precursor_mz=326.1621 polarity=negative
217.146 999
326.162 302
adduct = [M-H]-
formula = C17H21N5O2
precursor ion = C17H20N5O2-
rdbe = 10
smiles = O=C(Cc1ccon1)N1CC(c2nc(C3CC3)n[nH]2)C(C2CC2)C1
instrument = Bruker timsTOF Pro 2
collision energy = 20 eV
ccs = 192.4
